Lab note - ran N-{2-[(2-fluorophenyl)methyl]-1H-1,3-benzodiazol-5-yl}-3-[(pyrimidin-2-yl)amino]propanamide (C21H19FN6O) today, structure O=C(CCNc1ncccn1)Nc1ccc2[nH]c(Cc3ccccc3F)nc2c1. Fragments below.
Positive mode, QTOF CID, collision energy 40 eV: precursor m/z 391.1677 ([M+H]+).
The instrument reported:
>30%	108.0561 [C5H6N3+] / 242.1099 [C14H13FN3+] / 296.1203 [C17H15FN3O+]
5-30%	150.0674 [C7H8N3O+] / 254.1099 [C15H13FN3+] / 278.1090 [C17H13FN3+]
<5%	96.0558 [C4H6N3+] / 109.0450 [C7H6F+] / 146.0711 [C8H8N3+]
